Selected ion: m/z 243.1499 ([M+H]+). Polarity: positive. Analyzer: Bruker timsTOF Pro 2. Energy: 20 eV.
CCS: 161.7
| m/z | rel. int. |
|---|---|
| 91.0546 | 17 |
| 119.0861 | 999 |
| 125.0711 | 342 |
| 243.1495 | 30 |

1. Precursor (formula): C15H19N2O+
2. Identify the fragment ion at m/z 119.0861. C9H11+
3. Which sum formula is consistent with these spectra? C15H18N2O
4. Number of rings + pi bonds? 8
5. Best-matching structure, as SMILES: C(c1ccc(C)c(C)c1)n1cnc(C)c(C)c1=O
